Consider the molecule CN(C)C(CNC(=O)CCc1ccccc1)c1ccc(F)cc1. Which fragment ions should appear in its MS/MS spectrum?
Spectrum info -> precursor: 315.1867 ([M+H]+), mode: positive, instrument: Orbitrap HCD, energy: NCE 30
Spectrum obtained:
(138.071, 999) [C8H9FN+], (105.070, 210) [C8H9+], (270.129, 145) [C17H17FNO+], (133.064, 34) [C9H9O+]
